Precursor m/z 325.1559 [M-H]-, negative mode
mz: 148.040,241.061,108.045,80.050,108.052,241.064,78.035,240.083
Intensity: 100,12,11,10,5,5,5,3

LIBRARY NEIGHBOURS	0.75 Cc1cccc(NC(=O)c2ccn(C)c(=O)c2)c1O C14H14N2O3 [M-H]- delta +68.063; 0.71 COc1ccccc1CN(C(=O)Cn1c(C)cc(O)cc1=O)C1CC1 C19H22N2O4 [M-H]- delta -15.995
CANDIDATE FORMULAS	C19H22N2O3 (+0.4 ppm), C14H25F3N2OS (-2.4 ppm), C7H19F5N8O (+9.1 ppm); 41 CHNOPSFCl formulas within 10 ppm
FORMULA	C19H22N2O3
SMILES	Cc1c(NC(=O)c2ccn(C)c(=O)c2)cccc1OC1CCCC1
INSTRUMENT	Bruker timsTOF Pro 2
COLLISION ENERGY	40 eV
CCS	189.5
